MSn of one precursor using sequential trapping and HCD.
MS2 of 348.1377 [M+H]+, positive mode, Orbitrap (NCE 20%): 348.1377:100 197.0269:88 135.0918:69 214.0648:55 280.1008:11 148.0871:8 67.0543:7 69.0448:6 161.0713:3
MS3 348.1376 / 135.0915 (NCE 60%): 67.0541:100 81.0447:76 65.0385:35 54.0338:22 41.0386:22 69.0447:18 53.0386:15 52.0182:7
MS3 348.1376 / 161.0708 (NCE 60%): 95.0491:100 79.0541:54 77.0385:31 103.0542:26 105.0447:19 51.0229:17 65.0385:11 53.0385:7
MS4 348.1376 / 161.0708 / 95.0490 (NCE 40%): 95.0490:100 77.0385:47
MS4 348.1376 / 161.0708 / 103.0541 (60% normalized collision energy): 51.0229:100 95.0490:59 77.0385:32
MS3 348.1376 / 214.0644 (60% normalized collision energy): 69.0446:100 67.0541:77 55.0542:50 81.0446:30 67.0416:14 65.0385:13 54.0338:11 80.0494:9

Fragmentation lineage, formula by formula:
C17H22N3O3S+, minus C9H11NO3S gives C8H11N2+
C17H22N3O3S+, minus C9H10O gives C8H12N3O2S+
- Which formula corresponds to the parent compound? C17H21N3O3S
- What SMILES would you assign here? CC1Cc2cc(S(=O)(=O)NC3CC(Cn4cccn4)C3)ccc2O1
